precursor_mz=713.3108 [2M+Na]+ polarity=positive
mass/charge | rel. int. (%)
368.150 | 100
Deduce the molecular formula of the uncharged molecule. C17H20FN5O2
How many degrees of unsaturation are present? 10
Instrument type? Bruker timsTOF Pro 2
Which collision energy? stepped 20/40/60 eV
Collision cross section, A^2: 269.8
